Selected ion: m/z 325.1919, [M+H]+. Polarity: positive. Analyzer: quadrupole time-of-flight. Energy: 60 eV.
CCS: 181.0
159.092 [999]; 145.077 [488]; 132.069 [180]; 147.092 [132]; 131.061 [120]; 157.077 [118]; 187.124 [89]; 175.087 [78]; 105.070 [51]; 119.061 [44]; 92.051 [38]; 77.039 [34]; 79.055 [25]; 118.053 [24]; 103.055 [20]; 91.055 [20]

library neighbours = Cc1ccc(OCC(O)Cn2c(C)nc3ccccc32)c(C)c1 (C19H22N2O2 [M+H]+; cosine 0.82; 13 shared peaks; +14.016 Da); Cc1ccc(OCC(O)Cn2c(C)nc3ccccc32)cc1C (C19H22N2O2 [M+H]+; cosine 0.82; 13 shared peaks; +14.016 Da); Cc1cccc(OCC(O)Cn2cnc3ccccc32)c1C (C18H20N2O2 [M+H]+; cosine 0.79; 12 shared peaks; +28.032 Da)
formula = C20H24N2O2
fragments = 159.092 C10H11N2+, 145.077 C9H9N2+, 132.069 C8H8N2+
rdbe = 10
groups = alcohol; benzene ring; imidazole
name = 1-(2,5-dimethylphenoxy)-3-(2-ethyl-1H-1,3-benzodiazol-1-yl)propan-2-ol
smiles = CCc1nc2ccccc2n1CC(O)COc1cc(C)ccc1C
